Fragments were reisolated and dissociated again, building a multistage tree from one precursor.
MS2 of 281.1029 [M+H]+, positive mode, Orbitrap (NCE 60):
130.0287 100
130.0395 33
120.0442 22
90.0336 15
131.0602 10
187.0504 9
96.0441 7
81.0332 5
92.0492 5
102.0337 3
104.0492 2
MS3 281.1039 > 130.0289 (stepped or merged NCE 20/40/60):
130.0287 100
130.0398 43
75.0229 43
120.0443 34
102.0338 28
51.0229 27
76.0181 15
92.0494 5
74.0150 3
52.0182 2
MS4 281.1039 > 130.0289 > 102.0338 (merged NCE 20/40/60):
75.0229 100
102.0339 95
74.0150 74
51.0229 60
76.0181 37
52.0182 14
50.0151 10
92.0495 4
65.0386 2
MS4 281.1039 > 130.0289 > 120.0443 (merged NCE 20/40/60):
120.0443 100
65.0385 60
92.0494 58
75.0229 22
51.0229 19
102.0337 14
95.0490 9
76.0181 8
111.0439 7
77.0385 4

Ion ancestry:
C15H13N4O2+ -(C7H9N3O)-> C8H4NO+ -(CO)-> C7H4N+
Proposed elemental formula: C15H12N4O2
Elucidated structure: Cc1noc(-c2ccccc2C(=O)Nc2ccncc2)n1
